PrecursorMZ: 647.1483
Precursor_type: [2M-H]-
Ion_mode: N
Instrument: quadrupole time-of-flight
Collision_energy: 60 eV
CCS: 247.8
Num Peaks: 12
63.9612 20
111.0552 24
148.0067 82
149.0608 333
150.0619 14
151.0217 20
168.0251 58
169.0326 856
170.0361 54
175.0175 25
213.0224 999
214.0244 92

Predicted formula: C14H16N2O5S. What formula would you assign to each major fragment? 213.0224 C9H9O4S-, 169.0326 C8H9O2S-, 149.0608 C9H9O2-. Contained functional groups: carboxylic acid; sulfonamide; benzene ring. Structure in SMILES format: CCc1oncc1NS(=O)(=O)c1cc(C)c(C)c(C(=O)O)c1.
